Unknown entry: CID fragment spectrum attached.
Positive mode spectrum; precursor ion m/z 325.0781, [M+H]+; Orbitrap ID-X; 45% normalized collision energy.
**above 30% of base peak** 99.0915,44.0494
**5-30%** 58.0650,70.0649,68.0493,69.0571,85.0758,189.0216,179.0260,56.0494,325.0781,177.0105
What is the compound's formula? C15H17ClN2O2S. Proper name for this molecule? ML-9 free base. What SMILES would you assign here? O=S(=O)(c1cccc2c(Cl)cccc12)N1CCCNCC1.
